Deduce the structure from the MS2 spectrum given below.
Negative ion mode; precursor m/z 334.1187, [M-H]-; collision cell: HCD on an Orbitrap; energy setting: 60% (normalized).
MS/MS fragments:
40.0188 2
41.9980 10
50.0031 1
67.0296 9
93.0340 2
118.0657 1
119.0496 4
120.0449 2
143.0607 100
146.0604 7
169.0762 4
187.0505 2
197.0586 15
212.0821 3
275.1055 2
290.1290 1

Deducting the [M-H]- adduct from the precursor gives 334.1187 + 1.0073 = 335.1260 Da.
A 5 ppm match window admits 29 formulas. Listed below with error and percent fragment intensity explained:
C13H18N7O2P +0.1 ppm, 99%
C14H18ClN7O -0.5 ppm, 99%
C19H17N3O3 -3.0 ppm, 100%
C10H19FN7O3P -3.4 ppm, 100%
Rather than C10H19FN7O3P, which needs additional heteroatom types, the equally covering C19H17N3O3 is selected (-3.0 ppm, RDBE 13).
Formulas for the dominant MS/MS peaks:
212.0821 C12H10N3O-, loss of C7H6O2
197.0586 C11H7N3O-, loss of C8H9O2
169.0762 C11H9N2-, loss of C8H7NO3
146.0604 C9H8NO-, loss of C10H8N2O2
143.0607 C9H7N2-, loss of C10H9NO3
67.0296 C3H3N2-, loss of C16H13NO3
41.9980 CNO-, loss of C18H16N2O2; cyanate
Proposed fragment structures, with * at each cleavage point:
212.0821 *C(=O)NC(C)c1ccc(-n2ccnc2)cc1
197.0586 *C(=O)NC(*)c1ccc(-n2ccnc2)cc1
169.0762 *C(C)c1ccc(-n2ccnc2)cc1
143.0607 *c1ccc(-n2ccnc2)cc1
The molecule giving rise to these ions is CC(NC(=O)c1ccccc1C(=O)O)c1ccc(-n2ccnc2)cc1 (C19H17N3O3).
